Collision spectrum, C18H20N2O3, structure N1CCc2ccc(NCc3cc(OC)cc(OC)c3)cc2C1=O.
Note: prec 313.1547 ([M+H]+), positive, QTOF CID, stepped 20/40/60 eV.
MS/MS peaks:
77.0396	63	C6H5+
91.0551	100	C7H7+
108.0577	27	C7H8O+
121.0656	78	C8H9O+
151.0767	999	C9H11O2+
175.0876	22	C10H11N2O+
313.1558	34	C18H21N2O3+
Collision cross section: 174.3
